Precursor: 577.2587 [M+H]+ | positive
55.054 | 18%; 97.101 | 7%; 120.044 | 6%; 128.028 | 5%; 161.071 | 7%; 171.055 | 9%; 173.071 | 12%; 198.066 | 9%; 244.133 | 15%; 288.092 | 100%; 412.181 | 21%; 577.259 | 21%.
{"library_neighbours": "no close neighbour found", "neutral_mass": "576.2519", "formula": "C30H36N6O4S", "smiles": "CCOC(=O)c1cccc(NC(=O)CCCCCCCSc2nnc(Cc3nn(C)c(=O)c4ccccc34)n2C)c1", "name": "IL-15-IN-1", "instrument": "Orbitrap ID-X", "collision_energy": "NCE 20/45/60 merged"}
